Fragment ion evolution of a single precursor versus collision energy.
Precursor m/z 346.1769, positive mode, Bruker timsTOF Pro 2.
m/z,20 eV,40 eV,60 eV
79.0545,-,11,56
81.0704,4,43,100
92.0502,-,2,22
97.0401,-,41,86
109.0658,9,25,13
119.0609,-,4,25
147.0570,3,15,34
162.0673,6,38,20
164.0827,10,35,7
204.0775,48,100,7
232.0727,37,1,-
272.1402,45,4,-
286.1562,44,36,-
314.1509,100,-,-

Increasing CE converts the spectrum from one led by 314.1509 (C17H20N3O3+) to one led by 81.0704 (C6H9+).
{"adduct": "[M+H]+", "formula": "C18H23N3O4", "smiles": "COC1(C(=O)Nc2ccc(OCc3noc(C)n3)cc2)CCCCC1"}
